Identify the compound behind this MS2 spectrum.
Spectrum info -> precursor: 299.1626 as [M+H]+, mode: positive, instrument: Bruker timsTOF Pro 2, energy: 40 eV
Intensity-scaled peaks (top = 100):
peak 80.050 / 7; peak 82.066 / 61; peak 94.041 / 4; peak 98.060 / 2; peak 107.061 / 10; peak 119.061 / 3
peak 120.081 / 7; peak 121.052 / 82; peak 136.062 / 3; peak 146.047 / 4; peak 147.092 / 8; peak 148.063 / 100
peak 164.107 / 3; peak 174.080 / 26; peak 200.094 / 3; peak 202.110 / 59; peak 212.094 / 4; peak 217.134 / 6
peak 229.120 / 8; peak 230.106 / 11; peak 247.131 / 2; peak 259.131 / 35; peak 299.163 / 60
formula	C15H18N6O
smiles	CC#CCNC(=O)C1CCN(c2ccc3nncn3n2)CC1
